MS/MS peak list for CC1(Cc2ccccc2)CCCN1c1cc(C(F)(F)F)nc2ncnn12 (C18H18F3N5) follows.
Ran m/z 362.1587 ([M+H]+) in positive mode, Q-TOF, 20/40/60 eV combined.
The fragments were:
[81.0697, 30] "C6H9+"
[91.0543, 529] "C7H7+"
[105.0701, 85] "C8H9+"
[115.0546, 60] "C9H7+"
[117.0701, 170] "C9H9+"
[129.0700, 25] "C10H9+"
[131.0857, 47] "C10H11+"
[162.0277, 20]
[184.0435, 38] "C6H4F2N5+"
[204.0496, 297] "C6H5F3N5+"
[216.0494, 42] "C7H5F3N5+"
[362.1593, 999] "C18H19F3N5+"
Ion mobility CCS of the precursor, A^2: 175.1
